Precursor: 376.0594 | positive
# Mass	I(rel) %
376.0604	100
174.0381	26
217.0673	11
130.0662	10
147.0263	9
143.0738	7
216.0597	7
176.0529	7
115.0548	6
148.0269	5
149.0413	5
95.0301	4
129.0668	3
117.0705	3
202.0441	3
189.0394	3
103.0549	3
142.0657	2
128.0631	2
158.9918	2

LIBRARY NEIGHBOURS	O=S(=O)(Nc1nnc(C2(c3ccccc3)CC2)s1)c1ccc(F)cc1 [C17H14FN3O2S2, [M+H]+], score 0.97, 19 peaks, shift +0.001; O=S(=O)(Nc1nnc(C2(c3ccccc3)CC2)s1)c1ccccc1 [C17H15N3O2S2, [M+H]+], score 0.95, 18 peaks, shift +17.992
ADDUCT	[M+H]+
NEUTRAL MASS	375.0511
CANDIDATE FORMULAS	C15H15ClFNO7 (0.0 ppm), C17H14FN3O2S2 (+2.6 ppm), C10H14F4N5O2PS (-5.5 ppm), C9H13F3N5O6P (-9.1 ppm), C16H20Cl2NO3P (-9.8 ppm); 157 CHNOPSFCl formulas within 10 ppm
FORMULA	C17H14FN3O2S2
FRAGMENTS	115.0548 C9H7+, 95.0301 C6H4F+
SMILES	O=S(=O)(Nc1nnc(C2(c3ccccc3)CC2)s1)c1ccccc1F
INSTRUMENT	Bruker timsTOF Pro 2
COLLISION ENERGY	20/40/60 eV combined
CCS	182.3
